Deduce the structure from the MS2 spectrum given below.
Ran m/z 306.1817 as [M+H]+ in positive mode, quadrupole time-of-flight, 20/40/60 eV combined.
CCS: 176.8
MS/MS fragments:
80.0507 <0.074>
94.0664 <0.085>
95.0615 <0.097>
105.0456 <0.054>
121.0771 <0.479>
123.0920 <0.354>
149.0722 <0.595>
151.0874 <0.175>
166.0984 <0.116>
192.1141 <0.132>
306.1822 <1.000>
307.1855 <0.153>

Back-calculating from [M+H]+, 306.1817 - 1.0073 yields a neutral mass of 305.1744 Da.
Mass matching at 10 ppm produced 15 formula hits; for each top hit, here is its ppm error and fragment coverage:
C9H23N9OS -0.7 ppm, 60%
C16H23N3O3 +1.6 ppm, 93%
C10H24N7O2P +5.0 ppm, 60%
C14H20FN7 -6.5 ppm, 68%
C9H20FN9O2 +6.6 ppm, 65%
Unlike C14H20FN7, C16H23N3O3 can explain m/z 149.0722, namely as C8H9N2O+.
Top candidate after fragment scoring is C16H23N3O3 at +1.6 ppm with RDBE 7.
Product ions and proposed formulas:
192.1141 C10H14N3O+, loss of C6H10O2
151.0874 C8H11N2O+, loss of C8H13NO2
149.0722 C8H9N2O+, loss of C8H15NO2
123.0920 C7H11N2+, loss of C9H13NO3
121.0771 C7H9N2+, loss of C9H15NO3
Possible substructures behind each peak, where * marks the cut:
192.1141 *CC(*)NC(=O)c1c(C2CC2)cnn1C
151.0874 *C(=O)c1c(C2CC2)cnn1C
149.0722 *C(=O)c1c(C2CC2)cnn1C
123.0920 *c1c(C2CC2)cnn1C
The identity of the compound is C1(c2cnn(C)c2C(=O)NC2CC(O)C23CCOCC3)CC1, formula C16H23N3O3.
